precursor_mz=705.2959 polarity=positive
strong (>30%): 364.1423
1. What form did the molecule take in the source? [2M+Na]+
2. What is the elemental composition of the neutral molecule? C22H19N3O
3. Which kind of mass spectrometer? Bruker timsTOF Pro 2
4. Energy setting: 20 eV
5. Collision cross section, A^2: 255.7
